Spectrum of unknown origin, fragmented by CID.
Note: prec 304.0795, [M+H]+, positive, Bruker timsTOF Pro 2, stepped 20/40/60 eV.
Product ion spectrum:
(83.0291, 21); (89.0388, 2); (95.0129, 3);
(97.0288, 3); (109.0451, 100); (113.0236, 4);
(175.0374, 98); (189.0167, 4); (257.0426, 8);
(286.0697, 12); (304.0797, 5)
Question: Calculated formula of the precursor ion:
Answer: C13H13F3NO4+
Question: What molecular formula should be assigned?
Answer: C13H12F3NO4
Question: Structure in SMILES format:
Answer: O=C(O)C1(C(=O)NCc2ccccc2OC(F)(F)F)CC1
